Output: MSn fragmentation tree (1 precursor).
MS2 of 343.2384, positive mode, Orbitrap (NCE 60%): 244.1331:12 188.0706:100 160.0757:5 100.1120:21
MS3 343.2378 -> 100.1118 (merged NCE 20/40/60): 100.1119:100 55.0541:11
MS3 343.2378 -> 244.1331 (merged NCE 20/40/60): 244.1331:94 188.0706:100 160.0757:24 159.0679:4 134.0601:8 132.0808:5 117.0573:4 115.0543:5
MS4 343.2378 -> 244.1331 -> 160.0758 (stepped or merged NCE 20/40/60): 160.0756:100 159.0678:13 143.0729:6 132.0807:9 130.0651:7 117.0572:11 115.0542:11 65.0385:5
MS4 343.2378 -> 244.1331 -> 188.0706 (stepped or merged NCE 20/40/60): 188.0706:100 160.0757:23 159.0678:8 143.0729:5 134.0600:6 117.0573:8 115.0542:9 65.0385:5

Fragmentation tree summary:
C21H31N2O2+ -(C15H17NO2)-> C6H14N+
C21H31N2O2+ -(C6H13N)-> C15H18NO2+ -(C5H8O)-> C10H10NO+
C21H31N2O2+ -(C6H13N)-> C15H18NO2+ -(C4H8)-> C11H10NO2+
Precursor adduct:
[M+H]+
Anyone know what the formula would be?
C21H30N2O2
What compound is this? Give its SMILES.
Cc1[nH]c2ccc(OCC(C)C)cc2c(=O)c1CN1CCC(C)CC1
